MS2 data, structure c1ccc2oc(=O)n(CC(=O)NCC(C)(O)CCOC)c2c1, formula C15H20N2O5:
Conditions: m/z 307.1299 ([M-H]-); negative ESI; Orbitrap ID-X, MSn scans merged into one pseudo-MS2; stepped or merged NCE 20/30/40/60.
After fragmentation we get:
ions:
  41.998: 4
  65.040: 4
  90.035: 6
  92.050: 7
  93.035: 36
  118.030: 35
  120.045: 100
  134.024: 3
  146.048: 5
  148.040: 40
  158.081: 3
  161.071: 5
  307.129: 21
